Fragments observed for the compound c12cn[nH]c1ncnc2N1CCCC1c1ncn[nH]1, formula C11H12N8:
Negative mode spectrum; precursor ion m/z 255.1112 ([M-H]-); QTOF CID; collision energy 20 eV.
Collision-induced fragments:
(134.0468 : 100) <C5H4N5->;(255.1106 : 52) <C11H11N8->;(120.0558 : 31) <C6H6N3->;(108.0557 : 27) <C5H6N3->;(146.0469 : 10) <C6H4N5->
Ion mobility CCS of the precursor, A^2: 173.3
